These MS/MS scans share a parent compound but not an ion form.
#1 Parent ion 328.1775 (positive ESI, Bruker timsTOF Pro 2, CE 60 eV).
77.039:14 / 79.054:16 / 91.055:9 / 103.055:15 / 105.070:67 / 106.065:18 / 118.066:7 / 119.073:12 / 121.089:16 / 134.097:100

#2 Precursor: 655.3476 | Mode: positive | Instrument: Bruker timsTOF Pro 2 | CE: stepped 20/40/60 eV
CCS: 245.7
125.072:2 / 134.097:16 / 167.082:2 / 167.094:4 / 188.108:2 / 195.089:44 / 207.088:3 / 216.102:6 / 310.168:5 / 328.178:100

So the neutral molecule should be 327.1702 from 328.1775 as [M+H]+; 327.1702 from 655.3476 as [2M+H]+.
FORMULA: C17H21N5O2
FRAGMENTS: from the [M+H]+ precursor, 134.097 C9H12N+, 121.089 C8H11N+, 106.065 C7H8N+, 105.070 C8H9+, 103.055 C8H7+
SMILES: Cn1nnc(NC(=O)C2CC(=O)N(c3cccc(C)c3C)C2)c1C
